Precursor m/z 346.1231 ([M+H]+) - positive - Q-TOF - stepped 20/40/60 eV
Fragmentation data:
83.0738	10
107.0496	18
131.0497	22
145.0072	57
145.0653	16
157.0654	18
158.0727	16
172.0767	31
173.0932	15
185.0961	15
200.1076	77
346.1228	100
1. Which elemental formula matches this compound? C17H19N3O3S
2. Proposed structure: Cn1cc(S(=O)(=O)N2CCCC3(C=Cc4ccccc4O3)C2)cn1
3. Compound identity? 1'-[(1-methyl-1H-pyrazol-4-yl)sulfonyl]spiro[chromene-2,3'-piperidine]
